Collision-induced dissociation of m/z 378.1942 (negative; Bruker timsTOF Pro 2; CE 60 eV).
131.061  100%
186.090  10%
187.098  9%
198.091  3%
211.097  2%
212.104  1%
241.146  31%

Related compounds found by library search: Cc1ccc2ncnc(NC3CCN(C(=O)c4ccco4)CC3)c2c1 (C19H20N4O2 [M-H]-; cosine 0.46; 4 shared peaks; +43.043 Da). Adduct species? [M-H]-. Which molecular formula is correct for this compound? C21H25N5O2. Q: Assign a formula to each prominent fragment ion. 241.146 C14H17N4-; 198.091 C13H12NO-; 187.098 C10H11N4-. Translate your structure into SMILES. COC(=O)c1cc(CNc2cc(-c3nnc4n3CCCCC4)ccc2C)c[nH]1.
